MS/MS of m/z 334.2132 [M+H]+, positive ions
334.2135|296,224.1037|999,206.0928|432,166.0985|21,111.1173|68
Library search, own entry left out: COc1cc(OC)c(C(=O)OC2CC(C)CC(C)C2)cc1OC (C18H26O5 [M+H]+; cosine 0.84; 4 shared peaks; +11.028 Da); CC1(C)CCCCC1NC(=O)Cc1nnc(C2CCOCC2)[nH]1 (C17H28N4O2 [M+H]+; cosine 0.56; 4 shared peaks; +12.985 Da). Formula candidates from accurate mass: C18H27N3O3 (+2.0 ppm), C13H28ClN7O (+4.6 ppm), C15H31N3O3S (-8.1 ppm), C13H25F2N7O (-8.8 ppm); 17 CHNOPSFCl formulas within 10 ppm. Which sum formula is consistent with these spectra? C18H27N3O3. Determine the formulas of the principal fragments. 224.1037 C10H14N3O3+, 206.0928 C10H12N3O2+, 111.1173 C8H15+. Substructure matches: amide; pyridine. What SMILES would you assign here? CCC1CCCCC1OCC(=O)Nc1ccc(C(=O)N(C)C)cn1. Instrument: Bruker timsTOF Pro 2. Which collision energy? 20 eV. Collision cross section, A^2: 189.9.
